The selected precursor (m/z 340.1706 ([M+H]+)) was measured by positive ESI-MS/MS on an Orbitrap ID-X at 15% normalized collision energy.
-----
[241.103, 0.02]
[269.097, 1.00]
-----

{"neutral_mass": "339.1635", "candidate_formulas": "C21H22FNO2 (-0.4 ppm), C15H28Cl2FN3 (-3.3 ppm), C14H19F2N7O (+4.2 ppm); 20 CHNOPSFCl formulas within 5 ppm", "formula": "C21H22FNO2", "neutral_losses": "C4H9N (pyrrolidine) to 269.097", "groups": "methoxy; tertiary amine; benzene ring; pyrrolidine; aryl fluoride", "smiles": "COc1ccc2c(c1)C(c1ccc(F)cc1)=C(CN1CCCC1)CO2"}
